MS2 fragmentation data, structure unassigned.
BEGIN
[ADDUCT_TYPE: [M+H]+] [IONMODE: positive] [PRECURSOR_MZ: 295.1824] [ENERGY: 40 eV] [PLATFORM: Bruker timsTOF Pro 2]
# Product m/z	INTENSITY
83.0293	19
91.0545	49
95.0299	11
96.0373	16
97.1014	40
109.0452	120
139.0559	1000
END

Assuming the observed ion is [M+H]+, M is 295.1824 - 1.0073 = 294.1751 Da.
Against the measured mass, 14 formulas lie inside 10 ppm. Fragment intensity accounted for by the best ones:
C9H23FN8S +0.3 ppm, 86%
C16H23FN2O2 +2.6 ppm, 100%
C19H22N2O +6.5 ppm, 87%
Alternative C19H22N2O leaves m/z 109.0452 unexplained; C16H23FN2O2 annotates it as C7H6F+.
Formula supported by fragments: C16H23FN2O2, +2.6 ppm, RDBE 6.
With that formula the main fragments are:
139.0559 C8H8FO+, loss of C8H16N2O
109.0452 C7H6F+, loss of C9H18N2O2; fluorobenzyl
97.1014 C7H13+, loss of C9H11FN2O2
91.0545 C7H7+, loss of C9H17FN2O2; benzyl/tropylium
Fragment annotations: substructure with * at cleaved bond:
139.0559 *Cc1cc(F)cc(OC)c1
109.0452 *Cc1cc(*)cc(F)c1
97.1014 *C1CCCC(C)C1
Solution: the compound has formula C16H23FN2O2 and SMILES O=C(NCc1cc(F)cc(OC)c1)NC1CCCC(C)C1.
